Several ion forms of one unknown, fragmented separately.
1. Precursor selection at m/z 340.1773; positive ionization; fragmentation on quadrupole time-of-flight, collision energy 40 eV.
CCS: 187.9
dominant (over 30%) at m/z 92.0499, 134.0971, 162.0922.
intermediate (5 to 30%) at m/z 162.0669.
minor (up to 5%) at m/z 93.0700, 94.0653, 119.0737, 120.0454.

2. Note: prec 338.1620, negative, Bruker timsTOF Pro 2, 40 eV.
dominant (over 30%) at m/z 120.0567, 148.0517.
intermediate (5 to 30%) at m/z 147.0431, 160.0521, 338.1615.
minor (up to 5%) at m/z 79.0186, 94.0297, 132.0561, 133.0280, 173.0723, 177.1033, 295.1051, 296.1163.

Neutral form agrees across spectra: 339.1700 from 340.1773 as [M+H]+; 339.1693 from 338.1620 as [M-H]-.
Give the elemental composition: C18H21N5O2. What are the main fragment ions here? from the [M-H]- precursor, 295.1051 C15H13N5O2-; 160.0521 C8H6N3O-; 148.0517 C7H6N3O-; 132.0561 C7H6N3-; 120.0567 C6H6N3-. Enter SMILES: CC(C)Nc1cccc(C(=O)NCCc2nnc(-c3ccco3)[nH]2)c1.
